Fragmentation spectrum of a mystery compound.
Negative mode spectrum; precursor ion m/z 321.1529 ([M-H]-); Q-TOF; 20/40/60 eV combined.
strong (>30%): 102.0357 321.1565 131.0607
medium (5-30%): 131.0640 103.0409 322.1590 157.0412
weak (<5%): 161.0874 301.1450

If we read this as [M-H]-, the neutral should be 321.1529 + 1.0073 = 322.1602 Da.
Of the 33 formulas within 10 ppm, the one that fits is C16H20F2N4O (-1.1 ppm, RDBE 8).
Explained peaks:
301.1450 C16H18FN4O-, loss of hydrogen fluoride (FH)
157.0412 C9H5N2O-, loss of C7H14F2N2
131.0607 C8H7N2-, loss of C8H12F2N2O
So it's N#Cc1cccc(CNC(=O)NC2CCN(CC(F)F)CC2)c1, which fits C16H20F2N4O.
